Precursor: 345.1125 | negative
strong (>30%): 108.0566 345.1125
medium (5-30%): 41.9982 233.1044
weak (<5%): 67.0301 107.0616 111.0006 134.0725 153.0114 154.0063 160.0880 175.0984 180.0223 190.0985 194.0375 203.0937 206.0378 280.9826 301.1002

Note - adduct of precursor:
[M-H]-
Computed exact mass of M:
346.1197
Formulas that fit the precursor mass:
C17H19ClN4O2 (+0.4 ppm), C10H19ClN10S (-1.6 ppm), C13H20FN4O4P (-2.4 ppm); 45 CHNOPSFCl formulas within 5 ppm
Formula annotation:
C17H19ClN4O2
Rings/DBs:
10
Structure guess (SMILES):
Cc1nccc(NC2COCCC2NC(=O)c2ccc(Cl)cc2)n1
Instrument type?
Orbitrap ID-X
Collision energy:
stepped or merged NCE 20/45/60
